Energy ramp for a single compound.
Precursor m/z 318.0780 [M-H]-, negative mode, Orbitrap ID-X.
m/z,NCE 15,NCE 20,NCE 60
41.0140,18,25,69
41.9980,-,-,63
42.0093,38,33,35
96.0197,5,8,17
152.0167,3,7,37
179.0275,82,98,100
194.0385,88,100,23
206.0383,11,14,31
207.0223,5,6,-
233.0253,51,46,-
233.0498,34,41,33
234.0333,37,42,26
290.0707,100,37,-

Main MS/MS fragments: 234.0333 C10H8N3O2S-; 206.0383 C9H8N3OS-; 152.0167 C7H6NOS-; 96.0197 C3H2N3O-; 41.9980 CNO-; 41.0140 CHN2-. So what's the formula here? C12H13N7O2S. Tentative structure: n1nncn1-c1sc(C)c(C)c1C(=O)NCc1nc(C)no1.
